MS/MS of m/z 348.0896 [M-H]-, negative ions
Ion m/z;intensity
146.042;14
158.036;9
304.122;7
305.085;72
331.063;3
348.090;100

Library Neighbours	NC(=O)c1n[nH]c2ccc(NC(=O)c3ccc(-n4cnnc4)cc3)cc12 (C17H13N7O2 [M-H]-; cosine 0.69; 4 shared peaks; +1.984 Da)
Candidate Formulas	C18H12FN5O2 (-1.8 ppm), C15H18F3NO3S (+2.7 ppm), C12H25ClFNO3S2 (+5.8 ppm), C14H24NO3PS2 (+9.6 ppm); 89 CHNOPSFCl formulas within 10 ppm
Formula	C18H12FN5O2
Fragments	305.085 C17H10FN4O-; 158.036 C8H4N3O-; 146.042 C9H5FN-
Neutral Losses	CHNO (isocyanic acid) to 305.085
Smiles	NC(=O)c1n[nH]c2ccc(NC(=O)c3cnc4ccc(F)cc4c3)cc12
Name	N-(3-carbamoyl-1H-indazol-5-yl)-6-fluoroquinoline-3-carboxamide
Instrument	Bruker timsTOF Pro 2
Collision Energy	20/40/60 eV combined
Ccs	188.0
